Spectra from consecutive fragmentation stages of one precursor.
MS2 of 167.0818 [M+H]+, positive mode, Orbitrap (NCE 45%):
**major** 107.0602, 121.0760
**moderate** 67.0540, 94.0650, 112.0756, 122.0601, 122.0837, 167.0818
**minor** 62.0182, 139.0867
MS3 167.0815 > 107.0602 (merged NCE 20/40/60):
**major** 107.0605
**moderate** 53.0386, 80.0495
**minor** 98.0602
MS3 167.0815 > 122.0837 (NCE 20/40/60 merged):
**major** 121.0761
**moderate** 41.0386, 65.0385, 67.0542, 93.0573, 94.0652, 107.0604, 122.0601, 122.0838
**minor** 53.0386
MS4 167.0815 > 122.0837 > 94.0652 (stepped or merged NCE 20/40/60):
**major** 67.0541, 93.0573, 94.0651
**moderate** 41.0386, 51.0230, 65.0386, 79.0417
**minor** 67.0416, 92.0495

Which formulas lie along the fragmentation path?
C8H11N2O2+ -(C2H4O2)-> C6H7N2+
C8H11N2O2+ -(CHO2)-> C7H10N2+ -(CH2N)-> C6H8N+
Question: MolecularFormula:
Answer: C8H10N2O2
Question: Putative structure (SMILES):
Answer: CC(C)(C(=O)O)c1cncnc1
Question: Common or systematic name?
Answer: 2-methyl-2-(pyrimidin-5-yl)propanoic acid
